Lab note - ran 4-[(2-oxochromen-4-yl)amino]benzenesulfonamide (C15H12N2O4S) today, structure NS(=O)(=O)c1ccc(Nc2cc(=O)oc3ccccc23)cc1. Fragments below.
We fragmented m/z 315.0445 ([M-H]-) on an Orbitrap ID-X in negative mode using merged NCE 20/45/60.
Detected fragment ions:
315.0441:100[C15H11N2O4S-] 117.0339:55[C8H5O-] 236.0707:27[C15H10NO2-] 235.0629:18[C15H9NO2-] 197.0016:16 195.0224:6 77.9649:5[NO2S-] 238.0500:4
